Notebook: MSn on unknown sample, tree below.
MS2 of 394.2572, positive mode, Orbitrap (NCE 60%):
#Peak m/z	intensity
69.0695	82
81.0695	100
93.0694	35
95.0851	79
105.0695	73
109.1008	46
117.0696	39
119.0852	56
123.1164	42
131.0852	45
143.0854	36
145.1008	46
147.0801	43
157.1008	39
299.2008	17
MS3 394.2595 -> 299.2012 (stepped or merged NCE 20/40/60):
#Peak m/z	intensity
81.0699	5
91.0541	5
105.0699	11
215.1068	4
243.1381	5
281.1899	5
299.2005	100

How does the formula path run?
C22H36NO5+ -(C2H9NO3)-> C20H27O2+
Anyone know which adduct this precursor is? [M+NH4]+
Which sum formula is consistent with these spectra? C22H32O5
Class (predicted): Lipids and lipid-like molecules > Prenol lipids > Diterpenoids
NP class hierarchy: Terpenoids / Diterpenoids
Any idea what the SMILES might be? CC(=O)OCC(=CC(=O)O)CCC1C(C=O)=CCC2C(C)(C)CCCC12C
Occurs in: Acritopappus confertus
